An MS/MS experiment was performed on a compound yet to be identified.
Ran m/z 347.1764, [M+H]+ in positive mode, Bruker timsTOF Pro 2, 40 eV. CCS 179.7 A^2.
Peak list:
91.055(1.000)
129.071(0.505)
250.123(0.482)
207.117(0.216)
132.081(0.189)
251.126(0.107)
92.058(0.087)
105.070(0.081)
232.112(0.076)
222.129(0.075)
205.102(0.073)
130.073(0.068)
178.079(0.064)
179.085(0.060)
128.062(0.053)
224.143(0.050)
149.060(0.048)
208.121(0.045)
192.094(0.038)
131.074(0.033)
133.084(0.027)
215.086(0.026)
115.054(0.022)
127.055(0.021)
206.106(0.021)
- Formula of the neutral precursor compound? C22H22N2O2
- What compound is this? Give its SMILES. c1ccc2c(c1)C(Cc1ccccc1)N(C(=O)CC(=O)NCC#C)CC2
